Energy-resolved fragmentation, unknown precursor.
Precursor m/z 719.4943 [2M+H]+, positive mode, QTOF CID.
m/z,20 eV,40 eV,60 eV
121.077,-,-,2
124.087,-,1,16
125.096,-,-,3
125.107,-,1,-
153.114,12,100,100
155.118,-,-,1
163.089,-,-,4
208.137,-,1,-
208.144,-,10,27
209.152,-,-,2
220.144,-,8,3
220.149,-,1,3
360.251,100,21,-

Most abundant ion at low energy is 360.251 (C18H30N7O+); at high energy it is 153.114 (C7H13N4+).
1. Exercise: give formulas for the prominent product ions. 360.251 C18H30N7O+, 208.144 C11H18N3O+, 153.114 C7H13N4+, 124.087 C6H10N3+
2. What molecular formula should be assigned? C18H29N7O
3. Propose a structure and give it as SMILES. CCN1C(=O)CCC(CNCc2c(C)nnn2CC)C1c1cnn(C)c1
